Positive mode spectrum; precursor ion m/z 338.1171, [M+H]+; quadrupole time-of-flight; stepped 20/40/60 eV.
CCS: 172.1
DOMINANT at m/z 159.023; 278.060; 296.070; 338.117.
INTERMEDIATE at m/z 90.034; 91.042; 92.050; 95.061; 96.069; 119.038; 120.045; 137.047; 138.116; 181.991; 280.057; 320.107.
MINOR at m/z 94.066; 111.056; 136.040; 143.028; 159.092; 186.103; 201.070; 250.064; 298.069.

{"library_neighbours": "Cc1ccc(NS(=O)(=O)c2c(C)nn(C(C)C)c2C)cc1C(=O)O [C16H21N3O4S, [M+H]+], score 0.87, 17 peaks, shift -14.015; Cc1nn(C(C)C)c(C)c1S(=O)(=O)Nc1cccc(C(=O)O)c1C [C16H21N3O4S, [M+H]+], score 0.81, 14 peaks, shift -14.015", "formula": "C15H19N3O4S", "fragments": "320.107 C15H18N3O3S+; 296.070 C12H14N3O4S+; 278.060 C12H12N3O3S+; 181.991 C7H4NO3S+; 137.047 C7H7NO2+; 120.045 C7H6NO+; 96.069 C5H8N2+; 95.061 C5H7N2+", "groups": "carboxylic acid; aniline nitrogen; sulfonamide; benzene ring; pyrazole", "name": "3-[3,5-dimethyl-1-(propan-2-yl)-1H-pyrazole-4-sulfonamido]benzoic acid", "smiles": "Cc1nn(C(C)C)c(C)c1S(=O)(=O)Nc1cccc(C(=O)O)c1"}
